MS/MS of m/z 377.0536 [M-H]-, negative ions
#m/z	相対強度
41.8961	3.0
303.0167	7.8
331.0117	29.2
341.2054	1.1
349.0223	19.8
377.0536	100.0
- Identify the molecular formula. C16H15FN4O2S2
- Identify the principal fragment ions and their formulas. 349.0223 C14H10FN4O2S2-, 331.0117 C14H8FN4OS2-, 303.0167 C13H8FN4S2-
- What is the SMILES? CCOC(=O)c1sc2nc(SC)nc(Nc3ccc(F)cc3)c2c1N
- Instrument: Orbitrap ID-X
- Energy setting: NCE 20%
